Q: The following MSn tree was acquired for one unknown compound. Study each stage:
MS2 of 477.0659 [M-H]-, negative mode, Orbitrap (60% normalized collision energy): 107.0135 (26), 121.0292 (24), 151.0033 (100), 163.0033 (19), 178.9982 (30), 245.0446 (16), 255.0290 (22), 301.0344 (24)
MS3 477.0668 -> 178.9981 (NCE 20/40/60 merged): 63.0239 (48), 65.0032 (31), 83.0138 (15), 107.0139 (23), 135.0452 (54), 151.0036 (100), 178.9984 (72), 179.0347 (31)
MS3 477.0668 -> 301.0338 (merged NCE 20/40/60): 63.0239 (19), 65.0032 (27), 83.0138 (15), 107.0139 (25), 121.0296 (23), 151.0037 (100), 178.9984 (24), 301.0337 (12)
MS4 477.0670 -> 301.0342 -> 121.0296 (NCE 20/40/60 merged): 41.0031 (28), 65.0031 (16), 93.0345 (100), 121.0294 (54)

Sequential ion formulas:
C21H17O13- -(C6H8O6)-> C15H9O7-
{"formula": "C21H18O13", "smiles": "O=C(O)C1OC(Oc2c(-c3ccc(O)c(O)c3)oc3cc(O)cc(O)c3c2=O)C(O)C(O)C1O", "name": "quercetin 3-O-glucuronide"}
